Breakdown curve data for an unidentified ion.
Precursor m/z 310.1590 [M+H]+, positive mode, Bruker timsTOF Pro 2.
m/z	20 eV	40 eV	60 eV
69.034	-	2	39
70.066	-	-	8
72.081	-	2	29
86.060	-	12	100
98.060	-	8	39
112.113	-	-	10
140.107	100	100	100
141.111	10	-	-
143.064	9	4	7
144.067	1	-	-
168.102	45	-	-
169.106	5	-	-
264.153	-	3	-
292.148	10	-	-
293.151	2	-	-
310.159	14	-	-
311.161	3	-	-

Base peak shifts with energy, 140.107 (C8H14NO+) first, then 86.060 (C4H8NO+) at the top of the ramp.
fragments: 292.148 C15H22N3OS+, 168.102 C9H14NO2+, 140.107 C8H14NO+, 112.113 C7H14N+, 98.060 C5H8NO+, 86.060 C4H8NO+, 72.081 C4H10N+, 69.034 C4H5O+
formula: C15H23N3O2S
smiles: CC(C)c1cnc(NC(=O)C(C(C)C)N2CCCC2=O)s1
